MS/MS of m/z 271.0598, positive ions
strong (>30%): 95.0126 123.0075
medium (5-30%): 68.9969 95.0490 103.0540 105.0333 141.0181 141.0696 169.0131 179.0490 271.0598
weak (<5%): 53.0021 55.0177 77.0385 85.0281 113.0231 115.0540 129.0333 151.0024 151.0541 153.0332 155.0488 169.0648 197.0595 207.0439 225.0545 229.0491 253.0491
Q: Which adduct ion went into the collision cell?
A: [M+H]+
Q: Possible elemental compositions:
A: C15H10O5 (-1.1 ppm), C11H6F4N4 (-1.2 ppm), C10H19ClO2S2 (+3.8 ppm), C16H14S2 (-4.3 ppm), C8H7FN6O4 (+4.6 ppm); 21 CHNOPSFCl formulas within 5 ppm
Q: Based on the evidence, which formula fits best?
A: C15H10O5
Q: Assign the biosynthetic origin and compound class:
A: Shikimates and Phenylpropanoids > Flavonoids
Q: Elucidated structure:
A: O=c1cc(-c2ccccc2)oc2cc(O)c(O)c(O)c12
Q: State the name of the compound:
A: baicalein
Q: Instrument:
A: Orbitrap ID-X
Q: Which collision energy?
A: NCE 60%
